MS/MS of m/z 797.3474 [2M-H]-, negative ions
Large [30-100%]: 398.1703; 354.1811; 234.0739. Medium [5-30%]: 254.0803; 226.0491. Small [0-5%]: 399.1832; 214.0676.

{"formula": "C19H24F3N3O3", "precursor_ion": "C38H47F6N6O6-", "fragments": "254.0803 C13H11F3NO-; 234.0739 C13H10F2NO-", "smiles": "CN1CCN(c2ccc(C(F)(F)F)cc2CNC(=O)C2(C(=O)O)CCC2)CC1", "instrument": "Bruker timsTOF Pro 2", "collision_energy": "stepped 20/40/60 eV", "ccs": "265.4"}
